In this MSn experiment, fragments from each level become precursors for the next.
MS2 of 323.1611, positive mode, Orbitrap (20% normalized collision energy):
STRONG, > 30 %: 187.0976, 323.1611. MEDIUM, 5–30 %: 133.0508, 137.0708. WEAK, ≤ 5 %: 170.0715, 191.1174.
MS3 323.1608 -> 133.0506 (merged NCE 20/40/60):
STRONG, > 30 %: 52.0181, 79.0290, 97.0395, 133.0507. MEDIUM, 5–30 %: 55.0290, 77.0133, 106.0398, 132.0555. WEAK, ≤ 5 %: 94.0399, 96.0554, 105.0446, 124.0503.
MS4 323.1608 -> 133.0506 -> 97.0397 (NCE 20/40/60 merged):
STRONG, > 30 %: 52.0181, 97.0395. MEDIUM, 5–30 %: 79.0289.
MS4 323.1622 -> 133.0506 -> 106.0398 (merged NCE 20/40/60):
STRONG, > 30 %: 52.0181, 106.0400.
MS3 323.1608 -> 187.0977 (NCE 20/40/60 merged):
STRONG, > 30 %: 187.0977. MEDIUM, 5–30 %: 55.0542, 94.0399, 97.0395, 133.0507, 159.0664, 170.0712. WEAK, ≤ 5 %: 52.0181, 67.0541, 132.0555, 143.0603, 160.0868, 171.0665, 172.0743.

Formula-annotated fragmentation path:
C17H19N6O+ -(C11H14N2O)-> C6H5N4+ -(CHN)-> C5H4N3+
C17H19N6O+ -(C7H8N2O)-> C10H11N4+
Adduct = [M+H]+
Formula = C17H18N6O
Name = 3-(3-{[(6-cyclopropylpyridazin-3-yl)oxy]methyl}pyrrolidin-1-yl)pyrazine-2-carbonitrile
Smiles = N#Cc1nccnc1N1CCC(COc2ccc(C3CC3)nn2)C1
